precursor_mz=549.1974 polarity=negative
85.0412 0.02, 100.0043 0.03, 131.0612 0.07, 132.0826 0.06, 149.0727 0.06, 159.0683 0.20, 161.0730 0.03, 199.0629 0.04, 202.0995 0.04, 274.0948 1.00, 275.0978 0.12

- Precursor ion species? [2M-H]-
- Molecular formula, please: C12H13N5O3
- Fragment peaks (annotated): 274.0948 C12H12N5O3-, 199.0629 C10H7N4O-, 159.0683 C8H7N4-
- SMILES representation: Cc1ccc(-c2nnn(CC(=O)NCC(=O)O)n2)cc1
- MS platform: Bruker timsTOF Pro 2
- Collision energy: 20/40/60 eV combined
- CCS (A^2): 229.9
